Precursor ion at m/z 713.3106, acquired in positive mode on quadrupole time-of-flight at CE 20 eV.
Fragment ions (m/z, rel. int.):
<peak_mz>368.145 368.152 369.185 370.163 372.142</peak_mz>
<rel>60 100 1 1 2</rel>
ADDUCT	[2M+Na]+
FORMULA	C17H20FN5O2
